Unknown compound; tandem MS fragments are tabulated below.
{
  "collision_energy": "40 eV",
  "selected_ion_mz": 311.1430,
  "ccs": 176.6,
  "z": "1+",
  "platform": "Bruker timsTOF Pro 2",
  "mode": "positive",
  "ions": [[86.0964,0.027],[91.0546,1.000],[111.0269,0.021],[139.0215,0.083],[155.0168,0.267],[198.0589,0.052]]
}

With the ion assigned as [M+H]+, the free molecule has mass 311.1430 - 1.0073 = 310.1357.
37 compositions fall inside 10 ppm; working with C15H22N2O3S (+2.0 ppm; RDBE 6).
Interpretation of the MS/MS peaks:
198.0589 C9H12NO2S+, loss of C6H11NO
155.0168 C7H7O2S+, loss of C8H16N2O
139.0215 C7H7OS+, loss of C8H16N2O2
91.0546 C7H7+, loss of C8H16N2O3S
Substructure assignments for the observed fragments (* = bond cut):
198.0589 *C(C)NS(=O)(=O)c1cccc(C)c1
155.0168 *S(=O)(=O)c1cccc(C)c1
91.0546 *c1cccc(C)c1
So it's Cc1cccc(S(=O)(=O)NC(C)C(=O)NC2CCCC2)c1, which fits C15H22N2O3S.
